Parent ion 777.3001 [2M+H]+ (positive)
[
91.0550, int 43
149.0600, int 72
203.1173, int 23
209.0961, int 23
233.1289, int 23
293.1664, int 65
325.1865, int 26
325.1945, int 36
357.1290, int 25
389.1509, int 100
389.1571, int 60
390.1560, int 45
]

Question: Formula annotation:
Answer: C20H24N2O4S
Question: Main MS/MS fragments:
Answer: 203.1173 C12H15N2O+; 149.0600 C9H9O2+; 91.0550 C7H7+
Question: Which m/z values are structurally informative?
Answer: 91.0550 = benzyl/tropylium
Question: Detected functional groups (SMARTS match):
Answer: amide, methoxy, sulfonamide, benzene ring, piperazine
Question: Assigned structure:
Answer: COCc1cccc(C(=O)N2CCN(S(=O)(=O)Cc3ccccc3)CC2)c1
Question: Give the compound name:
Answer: 1-[3-(methoxymethyl)benzoyl]-4-phenylmethanesulfonylpiperazine
Question: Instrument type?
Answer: Bruker timsTOF Pro 2
Question: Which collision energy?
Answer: 40 eV
Question: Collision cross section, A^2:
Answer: 277.2
